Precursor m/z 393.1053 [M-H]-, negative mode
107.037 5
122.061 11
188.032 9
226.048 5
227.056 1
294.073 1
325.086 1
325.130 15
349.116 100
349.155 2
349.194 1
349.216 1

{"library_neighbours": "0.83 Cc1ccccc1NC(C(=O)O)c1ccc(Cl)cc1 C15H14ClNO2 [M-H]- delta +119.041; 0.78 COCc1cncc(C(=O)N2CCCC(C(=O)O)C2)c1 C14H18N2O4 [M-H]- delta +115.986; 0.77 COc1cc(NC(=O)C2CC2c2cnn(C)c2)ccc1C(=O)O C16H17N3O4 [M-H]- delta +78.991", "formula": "C19H17F3N2O4", "fragments": "349.116 C18H16F3N2O2-, 122.061 C7H8NO-, 107.037 C6H5NO-", "smiles": "O(C)c1ccc(N2CC(CNC(=O)c3cccc(C(F)(F)F)c3)OC2=O)cc1", "instrument": "Orbitrap ID-X", "collision_energy": "15% (normalized)"}
